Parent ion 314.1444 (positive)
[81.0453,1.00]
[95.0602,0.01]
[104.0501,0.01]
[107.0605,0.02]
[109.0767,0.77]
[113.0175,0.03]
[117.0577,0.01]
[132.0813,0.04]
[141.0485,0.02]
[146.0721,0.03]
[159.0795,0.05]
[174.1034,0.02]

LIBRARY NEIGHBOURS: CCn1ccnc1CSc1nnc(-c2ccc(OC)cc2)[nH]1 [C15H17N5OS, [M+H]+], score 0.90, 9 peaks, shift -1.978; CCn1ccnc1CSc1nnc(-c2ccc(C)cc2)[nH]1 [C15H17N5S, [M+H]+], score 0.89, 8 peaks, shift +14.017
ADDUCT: [M+H]+
FORMULA: C16H19N5S
PRECURSOR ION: C16H20N5S+
FRAGMENTS: 159.0795 C9H9N3+, 109.0767 C6H9N2+, 81.0453 C4H5N2+
GROUPS: thioether; benzene ring; imidazole
SMILES: CCc1ccc(-c2nnc(SCc3nccn3CC)[nH]2)cc1
INSTRUMENT: Bruker timsTOF Pro 2
COLLISION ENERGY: 60 eV
CCS: 177.8
